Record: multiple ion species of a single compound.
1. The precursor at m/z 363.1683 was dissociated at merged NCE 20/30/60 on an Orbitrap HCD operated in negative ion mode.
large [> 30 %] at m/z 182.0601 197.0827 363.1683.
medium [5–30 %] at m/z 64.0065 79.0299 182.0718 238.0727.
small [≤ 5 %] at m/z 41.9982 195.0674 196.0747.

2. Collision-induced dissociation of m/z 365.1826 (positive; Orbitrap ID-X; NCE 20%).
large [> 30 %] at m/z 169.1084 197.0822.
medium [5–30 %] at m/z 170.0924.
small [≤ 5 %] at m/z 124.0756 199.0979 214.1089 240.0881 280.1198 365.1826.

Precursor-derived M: 364.1756 from 363.1683 as [M-H]-; 364.1753 from 365.1826 as [M+H]+.
Question: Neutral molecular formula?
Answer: C18H20N8O
Question: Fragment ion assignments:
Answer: from the [M-H]- precursor, 238.0727 C12H8N5O-; 197.0827 C11H9N4-; 182.0718 C11H8N3-; 64.0065 C3N2-; 41.9982 CNO-
Question: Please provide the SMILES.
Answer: Cc1c(C(=O)Nc2[nH]nc3c2c(-c2ccccc2)nn3C)nnn1C(C)C
